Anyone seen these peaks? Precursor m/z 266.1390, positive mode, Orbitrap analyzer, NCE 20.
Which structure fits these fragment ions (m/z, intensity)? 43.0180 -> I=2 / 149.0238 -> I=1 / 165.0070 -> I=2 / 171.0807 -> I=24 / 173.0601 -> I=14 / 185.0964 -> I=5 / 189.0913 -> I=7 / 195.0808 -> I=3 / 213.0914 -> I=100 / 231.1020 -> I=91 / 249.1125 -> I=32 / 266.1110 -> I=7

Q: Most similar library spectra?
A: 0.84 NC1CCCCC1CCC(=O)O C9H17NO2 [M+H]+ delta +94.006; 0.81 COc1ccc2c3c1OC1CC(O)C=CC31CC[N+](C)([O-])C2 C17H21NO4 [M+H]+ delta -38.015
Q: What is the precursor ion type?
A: [M+NH4]+
Q: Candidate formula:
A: C14H16O4
Q: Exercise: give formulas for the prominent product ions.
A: 249.1125 C14H17O4+, 231.1020 C14H15O3+, 213.0914 C14H13O2+
Q: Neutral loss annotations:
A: H3N (ammonia from the adduct) to 249.1125
Q: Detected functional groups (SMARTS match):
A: lactone; ketone; phenol; benzene ring
Q: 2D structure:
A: C1(CCCC(C)=O)Cc2cccc(O)c2C(=O)O1
Q: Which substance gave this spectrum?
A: 3-(4-Oxopentyl)-8-hydroxy-3,4-dihydro-1H-2-benzopyran-1-one
Q: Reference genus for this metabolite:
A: Penicillium
